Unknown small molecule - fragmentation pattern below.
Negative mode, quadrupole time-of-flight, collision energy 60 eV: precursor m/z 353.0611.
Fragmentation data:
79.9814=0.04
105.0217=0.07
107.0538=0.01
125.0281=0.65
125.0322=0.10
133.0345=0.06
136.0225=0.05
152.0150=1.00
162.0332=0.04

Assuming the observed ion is [M-H]-, M is 353.0611 + 1.0073 = 354.0684 Da.
Formula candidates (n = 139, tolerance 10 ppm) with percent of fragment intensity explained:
C13H17F3N2O2S2 +0.1 ppm, 100%
C11H20ClN4O3PS +0.4 ppm, 100%
C15H15FN2O5S -0.5 ppm, 100%
C11H14N8O2S2 +0.7 ppm, 100%
C18H14N2O4S +2.7 ppm, 100%
Coverage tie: C15H15FN2O5S and C11H14N8O2S2. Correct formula C15H15FN2O5S, mass error -0.5 ppm, RDBE 9.
MS2 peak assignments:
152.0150 C7H3FNO2-, loss of C8H11NO3S
105.0217 C6H3NO-, loss of C9H11FNO4S
79.9814 H2NO2S-, loss of C15H12FNO3
Interpreted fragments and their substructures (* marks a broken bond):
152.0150 *Oc1cc(F)ccc1NC(*)=O
79.9814 *S(N)(=O)=O
The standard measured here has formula C15H15FN2O5S and structure NS(=O)(=O)c1cc(C(=O)Nc2ccc(F)cc2OCC2CC2)co1.
Isomers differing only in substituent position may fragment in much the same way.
